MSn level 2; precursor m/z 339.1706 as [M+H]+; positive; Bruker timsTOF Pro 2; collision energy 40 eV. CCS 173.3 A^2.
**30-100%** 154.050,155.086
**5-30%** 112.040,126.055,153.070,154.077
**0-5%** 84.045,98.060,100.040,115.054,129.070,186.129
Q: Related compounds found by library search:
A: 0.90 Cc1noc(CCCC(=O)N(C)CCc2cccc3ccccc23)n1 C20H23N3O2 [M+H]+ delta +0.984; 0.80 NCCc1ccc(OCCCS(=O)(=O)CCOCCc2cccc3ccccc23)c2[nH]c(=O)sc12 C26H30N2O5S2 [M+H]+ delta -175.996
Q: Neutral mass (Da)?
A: 338.1630
Q: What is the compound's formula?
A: C20H22N2O3
Q: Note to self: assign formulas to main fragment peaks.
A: 186.129 C13H16N+, 155.086 C12H11+, 154.077 C12H10+, 154.050 C7H8NO3+, 153.070 C12H9+, 126.055 C6H8NO2+, 112.040 C5H6NO2+
Q: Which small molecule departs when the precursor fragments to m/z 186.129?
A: C7H7NO3
Q: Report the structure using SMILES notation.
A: CN(CCc1cccc2ccccc12)C(=O)CCN1C(=O)CCC1=O
